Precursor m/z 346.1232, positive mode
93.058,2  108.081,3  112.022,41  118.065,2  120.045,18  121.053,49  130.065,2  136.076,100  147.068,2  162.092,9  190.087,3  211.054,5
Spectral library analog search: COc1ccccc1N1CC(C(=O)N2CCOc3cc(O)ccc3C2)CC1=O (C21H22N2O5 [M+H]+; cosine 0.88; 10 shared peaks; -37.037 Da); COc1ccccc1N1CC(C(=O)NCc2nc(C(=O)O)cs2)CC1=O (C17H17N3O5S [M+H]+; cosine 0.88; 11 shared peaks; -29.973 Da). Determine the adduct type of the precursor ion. [M+H]+. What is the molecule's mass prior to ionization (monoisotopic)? 345.1147. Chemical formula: C17H19N3O3S. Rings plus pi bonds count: 10. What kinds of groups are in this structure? amide; lactam; methoxy; benzene ring; thiazole. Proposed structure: COc1ccccc1N1CC(C(=O)NCc2nc(C)cs2)CC1=O. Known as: 1-(2-methoxyphenyl)-N-[(4-methyl-1,3-thiazol-2-yl)methyl]-5-oxopyrrolidine-3-carboxamide. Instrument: Bruker timsTOF Pro 2. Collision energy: 40 eV.
